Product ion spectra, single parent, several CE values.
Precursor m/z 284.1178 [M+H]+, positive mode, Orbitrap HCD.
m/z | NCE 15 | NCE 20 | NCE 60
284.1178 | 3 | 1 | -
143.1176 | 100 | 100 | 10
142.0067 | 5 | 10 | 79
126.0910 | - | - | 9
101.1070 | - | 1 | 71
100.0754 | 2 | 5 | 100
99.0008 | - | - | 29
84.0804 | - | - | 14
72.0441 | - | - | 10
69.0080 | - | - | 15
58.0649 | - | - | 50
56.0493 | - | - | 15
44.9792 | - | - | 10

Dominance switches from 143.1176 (C7H15N2O+) to 100.0754 (C5H10NO+) across the collision energy range.
{"fragments": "143.1176 C7H15N2O+, 142.0067 C4H4N3OS+, 101.1070 C5H13N2+, 100.0754 C5H10NO+, 99.0008 C3H3N2S+, 84.0804 C5H10N+, 69.0080 C2HN2O+, 58.0649 C3H8N+", "formula": "C11H17N5O2S", "smiles": "CC(=O)N1CCCN(C(=O)Nc2nnc(C)s2)CC1"}
